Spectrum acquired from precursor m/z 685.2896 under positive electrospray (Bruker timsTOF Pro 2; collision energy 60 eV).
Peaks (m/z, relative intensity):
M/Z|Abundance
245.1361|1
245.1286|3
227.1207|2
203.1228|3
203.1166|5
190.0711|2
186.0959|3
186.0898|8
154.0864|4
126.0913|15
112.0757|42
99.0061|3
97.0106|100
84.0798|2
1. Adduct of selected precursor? [2M+H]+
2. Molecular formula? C19H22N2O2S
3. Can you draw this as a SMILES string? CC(=O)N1CCC(C(=O)N(Cc2ccsc2)c2ccccc2)CC1
